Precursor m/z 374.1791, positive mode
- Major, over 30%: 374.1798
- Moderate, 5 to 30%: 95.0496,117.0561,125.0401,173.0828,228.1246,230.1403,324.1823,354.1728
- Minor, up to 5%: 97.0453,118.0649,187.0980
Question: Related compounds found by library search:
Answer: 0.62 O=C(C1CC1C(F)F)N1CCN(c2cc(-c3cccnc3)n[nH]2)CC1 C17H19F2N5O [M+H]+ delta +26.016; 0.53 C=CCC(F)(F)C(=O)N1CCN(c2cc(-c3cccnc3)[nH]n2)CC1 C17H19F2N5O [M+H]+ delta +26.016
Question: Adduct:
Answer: [M+H]+
Question: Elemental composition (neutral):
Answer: C19H21F2N5O
Question: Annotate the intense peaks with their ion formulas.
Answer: 354.1728 C19H21FN5O+, 324.1823 C18H22N5O+, 230.1403 C12H16N5+, 125.0401 C7H6FO+, 95.0496 C6H7O+
Question: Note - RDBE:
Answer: 11
Question: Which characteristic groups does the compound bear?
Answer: amide, pyridine, piperazine, pyrazole
Question: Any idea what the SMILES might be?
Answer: O=C(N1CCN(c2cc(-c3cccnc3)n[nH]2)CC1)C12CCCC1C2(F)F
Question: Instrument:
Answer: Bruker timsTOF Pro 2
Question: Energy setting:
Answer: 20/40/60 eV combined
Question: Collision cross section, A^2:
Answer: 198.9
